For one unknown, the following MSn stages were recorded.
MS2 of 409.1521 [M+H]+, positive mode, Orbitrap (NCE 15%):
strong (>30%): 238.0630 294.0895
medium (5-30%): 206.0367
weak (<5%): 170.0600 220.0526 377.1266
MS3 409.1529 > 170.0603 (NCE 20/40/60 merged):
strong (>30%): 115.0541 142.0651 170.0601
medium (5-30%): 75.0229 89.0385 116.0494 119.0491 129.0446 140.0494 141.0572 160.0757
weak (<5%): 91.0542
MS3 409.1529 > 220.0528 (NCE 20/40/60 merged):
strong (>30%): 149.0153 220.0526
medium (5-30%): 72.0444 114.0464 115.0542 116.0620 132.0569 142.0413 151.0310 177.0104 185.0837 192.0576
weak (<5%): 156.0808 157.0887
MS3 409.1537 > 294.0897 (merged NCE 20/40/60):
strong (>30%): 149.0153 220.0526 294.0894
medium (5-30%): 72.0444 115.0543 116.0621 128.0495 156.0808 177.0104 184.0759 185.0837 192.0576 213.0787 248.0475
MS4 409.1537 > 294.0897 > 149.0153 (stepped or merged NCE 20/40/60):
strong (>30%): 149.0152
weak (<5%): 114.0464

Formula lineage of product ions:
C20H26ClN2O5+ -(C9H18ClNO4)-> C11H8NO+
C20H26ClN2O5+ -(C8H15NO4)-> C12H11ClNO+
C20H26ClN2O5+ -(C5H9NO2)-> C15H17ClNO3+
Formula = C20H25ClN2O5
Class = Pyridines and derivatives / Hydropyridines
Name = Levamlodipine
Smiles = CCOC(=O)C1=C(COCCN)NC(C)=C(C(=O)OC)C1c1ccccc1Cl
